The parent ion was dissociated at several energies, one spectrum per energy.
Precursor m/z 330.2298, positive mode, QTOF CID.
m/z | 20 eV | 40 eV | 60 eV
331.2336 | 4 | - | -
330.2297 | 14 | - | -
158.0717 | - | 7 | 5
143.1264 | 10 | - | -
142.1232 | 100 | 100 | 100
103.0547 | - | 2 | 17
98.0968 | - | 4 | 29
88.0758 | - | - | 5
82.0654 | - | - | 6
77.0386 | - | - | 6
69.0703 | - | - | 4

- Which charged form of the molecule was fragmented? [M+H]+
- Which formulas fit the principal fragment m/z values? 142.1232 C8H16NO+; 98.0968 C6H12N+
- Elemental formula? C18H27N5O
- SMILES: c1ccccc1-n1ncc(CN(C)CC2CCN(CCO)CC2)n1
